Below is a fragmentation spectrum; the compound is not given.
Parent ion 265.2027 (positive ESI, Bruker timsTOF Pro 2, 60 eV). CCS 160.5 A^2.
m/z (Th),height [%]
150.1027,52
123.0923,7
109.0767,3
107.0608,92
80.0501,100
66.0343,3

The [M+H]+ assignment implies a neutral mass of 265.2027 - 1.0073 = 264.1954 Da.
Note: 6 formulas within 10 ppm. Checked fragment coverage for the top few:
C14H24N4O +1.6 ppm, 100%
C11H25FN4O2 -2.8 ppm, 0%
C12H29N2O2P -4.7 ppm, 0%
C13H28O5 +6.6 ppm, 0%
C7H21FN10 +7.4 ppm, 20%
Most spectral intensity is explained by C14H24N4O; it sits at +1.6 ppm with RDBE 5.
MS2 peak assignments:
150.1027 C8H12N3+, loss of C6H13NO
123.0923 C7H11N2+, loss of C7H14N2O
107.0608 C6H7N2+, loss of C8H18N2O
80.0501 C5H6N+, loss of C9H19N3O
66.0343 C4H4N+, loss of C10H21N3O
Note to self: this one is Cc1cnc(C)c(NCCN2CCOC(C)(C)C2)n1, C14H24N4O.
